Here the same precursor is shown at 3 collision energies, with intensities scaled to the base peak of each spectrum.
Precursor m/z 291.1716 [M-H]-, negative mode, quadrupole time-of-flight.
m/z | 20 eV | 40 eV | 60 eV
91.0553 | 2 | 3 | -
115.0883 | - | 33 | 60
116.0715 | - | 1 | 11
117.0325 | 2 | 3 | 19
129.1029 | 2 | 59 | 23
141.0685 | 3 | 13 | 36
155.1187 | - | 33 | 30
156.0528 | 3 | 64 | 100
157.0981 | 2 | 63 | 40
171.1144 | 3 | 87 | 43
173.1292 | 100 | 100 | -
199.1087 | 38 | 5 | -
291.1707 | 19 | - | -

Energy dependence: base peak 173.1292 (C8H17N2O2-) at low CE -> 156.0528 (C6H8N2O3-) at high CE.
Question: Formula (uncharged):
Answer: C16H24N2O3
Question: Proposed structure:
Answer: CC(O)CNC(=O)C(NC(=O)Cc1ccccc1)C(C)C
